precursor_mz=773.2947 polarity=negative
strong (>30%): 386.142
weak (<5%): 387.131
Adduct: [2M-H]-
Formula: C19H19F2N5O2
Instrument: Bruker timsTOF Pro 2
Collision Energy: 40 eV
Ccs: 279.8
